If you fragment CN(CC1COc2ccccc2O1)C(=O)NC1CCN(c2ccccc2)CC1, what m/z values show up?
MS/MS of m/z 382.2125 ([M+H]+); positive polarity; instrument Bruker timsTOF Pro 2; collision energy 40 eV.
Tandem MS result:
strong (>30%): 147.044 [C9H7O2+] 160.112 [C11H14N+] 203.118 [C12H15N2O+]
medium (5-30%): 106.066 [C7H8N+] 132.081 [C9H10N+] 158.097 [C11H12N+] 180.103 [C10H14NO2+]
weak (<5%): 72.045 [C3H6NO+] 104.050 [C7H6N+] 118.066 [C8H8N+] 121.029 [C7H5O2+] 149.060 [C9H9O2+] 206.082 [C11H12NO3+] 289.155 [C16H21N2O3+]
CCS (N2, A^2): 189.0
